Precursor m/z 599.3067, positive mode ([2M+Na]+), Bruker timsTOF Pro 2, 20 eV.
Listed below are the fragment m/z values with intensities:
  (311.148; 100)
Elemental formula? C15H20N4O2.
